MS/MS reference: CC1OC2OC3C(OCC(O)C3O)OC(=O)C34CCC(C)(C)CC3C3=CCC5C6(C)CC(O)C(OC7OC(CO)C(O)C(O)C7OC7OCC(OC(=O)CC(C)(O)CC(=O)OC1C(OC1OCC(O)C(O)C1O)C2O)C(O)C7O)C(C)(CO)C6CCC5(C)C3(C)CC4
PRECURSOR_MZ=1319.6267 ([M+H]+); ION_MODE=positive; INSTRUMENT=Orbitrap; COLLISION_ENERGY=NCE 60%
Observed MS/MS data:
{69.033, 100}
{83.049, 73}
{85.028, 32}
{97.028, 61}
{99.044, 41}
{103.039, 26}
{111.044, 59}
{127.039, 31}
